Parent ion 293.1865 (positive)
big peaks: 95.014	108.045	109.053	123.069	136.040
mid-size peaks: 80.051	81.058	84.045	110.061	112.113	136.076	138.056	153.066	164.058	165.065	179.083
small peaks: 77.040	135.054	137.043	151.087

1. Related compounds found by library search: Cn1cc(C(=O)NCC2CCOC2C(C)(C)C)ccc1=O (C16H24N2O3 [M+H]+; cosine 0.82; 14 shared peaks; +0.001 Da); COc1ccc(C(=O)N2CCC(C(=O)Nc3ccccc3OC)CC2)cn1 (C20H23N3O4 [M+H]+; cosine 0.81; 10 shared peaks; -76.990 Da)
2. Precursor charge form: [M+H]+
3. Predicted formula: C16H24N2O3
4. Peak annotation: 136.040 C7H6NO2+, 109.053 C6H7NO+, 108.045 C6H6NO+
5. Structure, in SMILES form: CCCC1(COC)CCCN1C(=O)c1ccc(=O)n(C)c1
6. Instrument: Bruker timsTOF Pro 2
7. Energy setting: 60 eV
8. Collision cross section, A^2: 175.1
